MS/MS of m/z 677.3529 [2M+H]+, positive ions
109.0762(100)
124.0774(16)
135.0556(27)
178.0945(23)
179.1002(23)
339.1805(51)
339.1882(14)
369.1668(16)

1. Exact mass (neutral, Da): 338.1743
2. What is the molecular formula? C19H22N4O2
3. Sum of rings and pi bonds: 11
4. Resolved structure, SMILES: C1(=O)CCCN1Cc1ccc(CNC(=O)Nc2ccncc2C)cc1
5. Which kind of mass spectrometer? Bruker timsTOF Pro 2
6. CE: 20/40/60 eV combined
7. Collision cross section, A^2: 260.6
